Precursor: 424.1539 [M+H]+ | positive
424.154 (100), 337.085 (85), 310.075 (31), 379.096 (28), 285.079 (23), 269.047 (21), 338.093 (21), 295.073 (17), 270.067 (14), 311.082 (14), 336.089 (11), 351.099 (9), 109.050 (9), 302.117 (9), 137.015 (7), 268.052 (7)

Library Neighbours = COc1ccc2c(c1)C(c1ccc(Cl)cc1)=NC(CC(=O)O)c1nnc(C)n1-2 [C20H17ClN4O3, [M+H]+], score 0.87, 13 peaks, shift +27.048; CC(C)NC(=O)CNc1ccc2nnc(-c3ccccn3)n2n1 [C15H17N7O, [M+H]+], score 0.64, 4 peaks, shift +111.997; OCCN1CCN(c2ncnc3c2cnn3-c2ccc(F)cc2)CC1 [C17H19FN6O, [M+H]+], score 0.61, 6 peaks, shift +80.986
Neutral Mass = 423.1462
Formula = C22H22ClN5O2
Fragments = 379.096 C20H16ClN4O2+, 337.085 C18H14ClN4O+, 310.075 C17H13ClN3O+, 285.079 C16H14ClN2O+, 270.067 C16H13ClNO+
Class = Benzodiazepines / 1,4-benzodiazepines
Smiles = CCNC(=O)CC1N=C(c2ccc(Cl)cc2)c2cc(OC)ccc2-n2c(C)nnc21
Instrument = Orbitrap ID-X
Collision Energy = stepped or merged NCE 20/45/60
